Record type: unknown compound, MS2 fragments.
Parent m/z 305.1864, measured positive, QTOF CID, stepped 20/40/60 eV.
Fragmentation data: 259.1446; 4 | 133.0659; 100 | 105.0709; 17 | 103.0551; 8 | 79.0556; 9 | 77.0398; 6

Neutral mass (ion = [M+H]+): 305.1864 - 1.0073 = 304.1791 Da.
The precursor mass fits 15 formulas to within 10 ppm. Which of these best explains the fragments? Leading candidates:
C17H24N2O3 +1.4 ppm, 91%
C11H25N6O2P +4.8 ppm, 25%
C10H21FN8O2 +6.5 ppm, 25%
C15H23F3N2O +9.5 ppm, 25%
Highest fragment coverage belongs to C17H24N2O3, which deviates by +1.4 ppm and has RDBE 7.
Candidate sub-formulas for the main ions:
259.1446 C15H19N2O2+, loss of ethanol (C2H6O)
133.0659 C9H9O+, loss of C8H16N2O2
105.0709 C8H9+, loss of C9H16N2O3
103.0551 C8H7+, loss of C9H18N2O3
79.0556 C6H7+, loss of C11H18N2O3
77.0398 C6H5+, loss of C11H20N2O3; phenyl
Each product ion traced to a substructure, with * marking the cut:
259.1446 *C(=O)N1CCC(NC(=O)c2ccc(CC)cc2)CC1
133.0659 *C(=O)c1ccc(CC)cc1
105.0709 *c1ccc(CC)cc1
103.0551 *c1ccc(CC)cc1
Final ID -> CCOC(=O)N1CCC(NC(=O)c2ccc(CC)cc2)CC1 | C17H24N2O3
